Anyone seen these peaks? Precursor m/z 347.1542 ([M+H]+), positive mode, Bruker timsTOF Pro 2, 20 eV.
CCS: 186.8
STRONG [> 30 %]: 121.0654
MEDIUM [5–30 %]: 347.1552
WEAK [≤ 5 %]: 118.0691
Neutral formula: C17H22N4O2S. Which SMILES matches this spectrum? COc1ccc(Cn2ccc(NC(=O)N3CCCSCC3)n2)cc1.
